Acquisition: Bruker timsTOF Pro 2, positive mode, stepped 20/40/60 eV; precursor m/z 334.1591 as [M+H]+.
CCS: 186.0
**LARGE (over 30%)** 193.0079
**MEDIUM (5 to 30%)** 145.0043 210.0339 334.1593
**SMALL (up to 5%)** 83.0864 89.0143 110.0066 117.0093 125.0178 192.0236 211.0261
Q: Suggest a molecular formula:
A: C17H23N3O2S
Q: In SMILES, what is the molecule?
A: CSc1[nH]c(=O)c(C(=O)NCC2(CC(C)C)CCC2)cc1C#N
Q: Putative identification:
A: 5-cyano-N-{[1-(2-methylpropyl)cyclobutyl]methyl}-6-(methylsulfanyl)-2-oxo-1,2-dihydropyridine-3-carboxamide
